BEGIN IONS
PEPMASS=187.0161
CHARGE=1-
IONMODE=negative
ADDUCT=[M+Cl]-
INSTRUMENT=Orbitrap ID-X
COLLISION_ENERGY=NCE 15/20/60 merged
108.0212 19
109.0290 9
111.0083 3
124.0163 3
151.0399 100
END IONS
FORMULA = C8H8O3
PRECURSOR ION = C8H8ClO3-
CLASS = Organooxygen compounds / Carbonyl compounds
SMILES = CC(=O)c1ccc(O)c(O)c1
NAME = 3',4'-Dihydroxyacetophenone
REPORTED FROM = Picea obovata, Picea glauca
